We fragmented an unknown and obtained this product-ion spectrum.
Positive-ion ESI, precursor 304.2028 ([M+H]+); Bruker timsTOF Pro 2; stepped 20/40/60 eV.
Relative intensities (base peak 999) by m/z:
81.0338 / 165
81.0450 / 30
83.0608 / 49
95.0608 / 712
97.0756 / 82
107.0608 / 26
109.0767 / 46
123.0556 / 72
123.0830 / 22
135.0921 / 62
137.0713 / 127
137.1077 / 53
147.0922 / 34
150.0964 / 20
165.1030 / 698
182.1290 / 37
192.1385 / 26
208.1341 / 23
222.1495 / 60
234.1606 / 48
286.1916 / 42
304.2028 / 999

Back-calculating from [M+H]+, 304.2028 - 1.0073 yields a neutral mass of 303.1955 Da.
Got 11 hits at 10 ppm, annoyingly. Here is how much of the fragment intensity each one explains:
C10H25N9S +0.5 ppm, 45%
C17H25N3O2 +2.8 ppm, 95%
C12H26ClN7 +5.6 ppm, 67%
C10H22FN9O +7.9 ppm, 90%
C14H29N3O2S -8.3 ppm, 46%
Formula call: C17H25N3O2 | +2.8 ppm | RDBE 7
Fragment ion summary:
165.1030 C9H13N2O+, loss of C8H13NO
137.0713 C7H9N2O+, loss of C10H17NO
97.0756 C5H9N2+, loss of C12H17NO2
95.0608 C5H7N2+, loss of C12H19NO2
81.0338 C5H5O+, loss of C12H21N3O
Suggested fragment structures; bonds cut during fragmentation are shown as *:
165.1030 *C1CCCOC1c1nccn1C
137.0713 *CCOC(*)c1nccn1C
97.0756 *C(*)c1nccn1C
95.0608 *C(*)c1nccn1C
Output: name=(2S,3S)-N-[4-(furan-2-yl)butan-2-yl]-2-(1-methyl-1H-imidazol-2-yl)oxan-3-amine; formula=C17H25N3O2; smiles=CC(CCc1ccco1)NC1CCCOC1c1nccn1C
